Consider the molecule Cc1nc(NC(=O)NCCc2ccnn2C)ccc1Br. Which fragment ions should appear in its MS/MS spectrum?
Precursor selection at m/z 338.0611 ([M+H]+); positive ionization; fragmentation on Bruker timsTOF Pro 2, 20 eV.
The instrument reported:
m/z 109.076 (18) (C6H9N2+), 126.103 (100) (C6H12N3+), 152.082 (57) (C7H10N3O+), 186.987 (37) (C6H8BrN2+), 212.965 (41) (C7H6BrN2O+), 338.061 (27) (C13H17BrN5O+)
